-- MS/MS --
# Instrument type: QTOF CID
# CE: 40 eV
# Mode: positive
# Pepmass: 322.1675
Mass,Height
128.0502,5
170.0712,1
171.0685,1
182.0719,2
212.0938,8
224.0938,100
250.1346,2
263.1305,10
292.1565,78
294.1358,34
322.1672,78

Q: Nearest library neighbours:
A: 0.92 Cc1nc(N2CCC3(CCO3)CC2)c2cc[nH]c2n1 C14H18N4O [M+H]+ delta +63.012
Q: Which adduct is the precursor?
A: [M+H]+
Q: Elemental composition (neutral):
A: C18H19N5O
Q: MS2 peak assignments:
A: 294.1358 C16H16N5O+, 292.1565 C17H18N5+, 263.1305 C16H15N4+, 224.0938 C12H10N5+, 212.0938 C11H10N5+
Q: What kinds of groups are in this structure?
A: benzene ring, piperidine, pyrimidine
Q: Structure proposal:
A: c1ccc(-c2cc(N3CCC4(CCO4)CC3)n3ncnc3n2)cc1
Q: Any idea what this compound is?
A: 7-{5-phenyl-[1,2,4]triazolo[1,5-a]pyrimidin-7-yl}-1-oxa-7-azaspiro[3.5]nonane
